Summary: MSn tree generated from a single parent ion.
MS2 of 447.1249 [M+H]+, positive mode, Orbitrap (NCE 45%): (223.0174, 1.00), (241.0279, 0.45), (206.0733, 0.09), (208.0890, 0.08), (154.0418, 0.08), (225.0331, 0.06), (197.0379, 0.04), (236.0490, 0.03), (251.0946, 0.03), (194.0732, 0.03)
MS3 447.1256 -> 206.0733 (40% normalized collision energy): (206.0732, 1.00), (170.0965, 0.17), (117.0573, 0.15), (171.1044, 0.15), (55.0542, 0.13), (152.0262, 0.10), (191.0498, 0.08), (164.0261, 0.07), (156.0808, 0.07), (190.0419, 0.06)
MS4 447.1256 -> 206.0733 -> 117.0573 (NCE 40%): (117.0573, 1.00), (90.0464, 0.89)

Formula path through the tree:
C21H24ClN4O3S+ -(C9H11N3O3S)-> C12H13ClN+ -(C4H6Cl)-> C8H7N+
formula: C21H23ClN4O3S
smiles: c1(C(=O)NCC2CCN(c3cc(Cl)ccc3C)C2)nc(S(C)(=O)=O)n2ccccc12
